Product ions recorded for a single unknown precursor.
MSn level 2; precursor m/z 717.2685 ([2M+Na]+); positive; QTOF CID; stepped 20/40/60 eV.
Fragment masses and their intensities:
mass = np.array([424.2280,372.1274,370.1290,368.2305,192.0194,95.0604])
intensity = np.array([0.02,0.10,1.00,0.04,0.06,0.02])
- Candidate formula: C18H22ClN3O2
- Annotation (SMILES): Clc1cc(C)ccc1C(=O)NC(c1cnn(C)c1)C1(CO)CCC1
